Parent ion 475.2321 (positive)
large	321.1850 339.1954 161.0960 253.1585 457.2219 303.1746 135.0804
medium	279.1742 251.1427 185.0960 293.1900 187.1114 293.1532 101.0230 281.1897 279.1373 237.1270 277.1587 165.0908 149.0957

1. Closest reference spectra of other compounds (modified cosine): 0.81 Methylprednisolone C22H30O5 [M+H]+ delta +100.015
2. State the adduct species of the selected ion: [M+H]+
3. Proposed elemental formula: C26H34O8
4. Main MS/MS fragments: 339.1954 C22H27O3+; 321.1850 C22H25O2+; 161.0960 C11H13O+
5. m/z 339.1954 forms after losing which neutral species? C4H8O5
6. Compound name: Methylprednisolone hemisuccinate
7. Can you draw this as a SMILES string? CC1CC2C(C(O)CC3(C)C2CCC3(O)C(=O)COC(=O)CCC(=O)O)C2(C)C=CC(=O)C=C12
8. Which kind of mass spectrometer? Orbitrap ID-X
9. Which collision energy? 15% (normalized)
